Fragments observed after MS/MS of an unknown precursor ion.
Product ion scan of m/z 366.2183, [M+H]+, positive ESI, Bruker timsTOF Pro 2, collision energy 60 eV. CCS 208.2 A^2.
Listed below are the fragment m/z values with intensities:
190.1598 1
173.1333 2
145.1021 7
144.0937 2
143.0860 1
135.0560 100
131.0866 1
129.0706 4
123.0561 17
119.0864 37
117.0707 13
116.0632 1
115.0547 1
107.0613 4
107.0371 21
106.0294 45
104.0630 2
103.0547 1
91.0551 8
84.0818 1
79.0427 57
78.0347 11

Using [M+H]+, the arithmetic 366.2183 - 1.0073 gives 365.2110 Da for M.
Filtering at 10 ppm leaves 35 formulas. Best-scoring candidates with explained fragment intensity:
C19H28FN3O3 -1.2 ppm, 83%
C22H27N3O2 +1.9 ppm, 83%
C15H24FN9O +6.1 ppm, 83%
Candidate C22H27N3O2 preferred (+1.9 ppm, RDBE 11); candidates such as C19H28FN3O3 achieve the same coverage only with more heteroatom kinds.
Main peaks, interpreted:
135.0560 C7H7N2O+, loss of C15H21NO
123.0561 C6H7N2O+, loss of C16H21NO
119.0864 C9H11+, loss of C13H17N3O2
117.0707 C9H9+, loss of C13H19N3O2
107.0371 C6H5NO+, loss of C16H23N2O
106.0294 C6H4NO+, loss of C16H24N2O
91.0551 C7H7+, loss of C15H21N3O2; benzyl/tropylium
79.0427 C5H5N+, loss of C17H23N2O2
78.0347 C5H4N+, loss of C17H24N2O2
Fragment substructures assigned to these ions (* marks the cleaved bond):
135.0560 *CNC(=O)c1ccncc1
123.0561 *NC(=O)c1ccncc1
119.0864 *C(*)c1ccc(CC)cc1
117.0707 *C(*)c1ccc(CC)cc1
Answer: C22H27N3O2, CCc1ccc(C2CCCN(C(=O)CCNC(=O)c3ccncc3)C2)cc1
